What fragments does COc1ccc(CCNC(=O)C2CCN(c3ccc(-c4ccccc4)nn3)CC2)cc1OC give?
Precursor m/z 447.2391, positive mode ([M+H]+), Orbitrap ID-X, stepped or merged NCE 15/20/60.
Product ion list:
# LARGE, over 30%
184.0870 [C11H10N3+] / 238.1341 [C15H16N3+] / 447.2384 [C26H31N4O3+]
# MEDIUM, 5 to 30%
157.0759 [C10H9N2+] / 165.0910 [C10H13O2+] / 210.1027 [C13H12N3+] / 266.1290 [C16H16N3O+]
# SMALL, up to 5%
82.0649 [C5H8N+] / 150.0675 [C9H10O2+] / 172.0868 [C10H10N3+] / 237.1260 / 248.1185 [C16H14N3+]
